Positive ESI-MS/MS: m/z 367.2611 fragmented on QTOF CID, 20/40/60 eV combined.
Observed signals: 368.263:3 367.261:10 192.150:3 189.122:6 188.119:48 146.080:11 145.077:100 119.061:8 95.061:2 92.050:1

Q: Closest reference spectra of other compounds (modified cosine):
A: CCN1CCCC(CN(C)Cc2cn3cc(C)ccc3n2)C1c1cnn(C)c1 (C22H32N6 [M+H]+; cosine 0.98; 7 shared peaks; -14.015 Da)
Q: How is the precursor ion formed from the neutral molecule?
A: [M+H]+
Q: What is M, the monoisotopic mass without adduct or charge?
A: 366.2532
Q: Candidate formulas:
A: C21H30N6 (+1.7 ppm), C20H34F4O (-2.1 ppm), C15H32F2N6O2 (-4.5 ppm), C20H37F3S (-8.1 ppm), C19H40Cl2N2 (-8.3 ppm); 26 CHNOPSFCl formulas within 10 ppm
Q: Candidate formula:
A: C21H30N6
Q: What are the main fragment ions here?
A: 188.119 C11H14N3+, 145.077 C9H9N2+, 119.061 C7H7N2+
Q: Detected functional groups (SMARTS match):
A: tertiary amine; pyridine; piperidine; imidazole; pyrazole
Q: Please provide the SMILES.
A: Cc1ccc2nc(CN(C)CC3CCCN(C)C3c3cnn(C)c3)cn2c1
